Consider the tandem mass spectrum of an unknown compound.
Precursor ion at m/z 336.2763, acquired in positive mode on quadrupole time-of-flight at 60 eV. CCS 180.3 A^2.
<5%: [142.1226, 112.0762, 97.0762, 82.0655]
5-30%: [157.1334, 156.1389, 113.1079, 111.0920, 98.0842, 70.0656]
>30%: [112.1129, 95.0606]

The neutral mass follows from [M+H]+ as 336.2763 - 1.0073 = 335.2690 Da.
Mass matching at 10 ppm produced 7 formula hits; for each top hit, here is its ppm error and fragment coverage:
C18H33N5O +1.5 ppm, 100%
C15H34FN5O2 -1.9 ppm, 68%
C16H38N3O2P -3.4 ppm, 68%
Given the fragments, C18H33N5O is the most plausible formula (+1.5 ppm; RDBE 5).
Explained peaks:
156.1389 C9H18NO+, loss of C9H16N4
113.1079 C6H13N2+, loss of C12H21N3O
112.1129 C7H14N+, loss of C11H20N4O
111.0920 C6H11N2+, loss of C12H23N3O
98.0842 C5H10N2+, loss of C13H24N3O
95.0606 C5H7N2+, loss of C13H27N3O
70.0656 C4H8N+, loss of C14H26N4O
It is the C18H33N5O compound drawn as CC1CCN(CC(O)CN2CCN(Cc3nccn3C)CC2)CC1.
